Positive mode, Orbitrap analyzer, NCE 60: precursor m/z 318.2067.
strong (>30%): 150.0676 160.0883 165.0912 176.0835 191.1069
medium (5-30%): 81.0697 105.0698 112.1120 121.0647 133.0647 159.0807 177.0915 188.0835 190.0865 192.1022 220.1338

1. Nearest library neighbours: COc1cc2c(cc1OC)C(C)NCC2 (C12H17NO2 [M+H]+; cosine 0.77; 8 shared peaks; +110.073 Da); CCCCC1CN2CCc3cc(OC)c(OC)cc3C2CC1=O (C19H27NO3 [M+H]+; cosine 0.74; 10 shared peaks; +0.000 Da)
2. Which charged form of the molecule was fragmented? [M+H]+
3. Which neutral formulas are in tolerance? C19H27NO3 (+1.0 ppm), C12H27N7OS (-1.1 ppm), C17H29F2NS (+1.7 ppm), C9H25F2N7O3 (+2.3 ppm), C13H28N5O2P (+4.3 ppm); 7 CHNOPSFCl formulas within 5 ppm
4. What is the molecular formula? C19H27NO3
5. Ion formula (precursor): C19H28NO3+
6. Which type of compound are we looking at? Organoheterocyclic compounds / Tetrahydroisoquinolines
7. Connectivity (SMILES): COc1cc2c(cc1OC)C1CC(=O)C(CC(C)C)CN1CC2
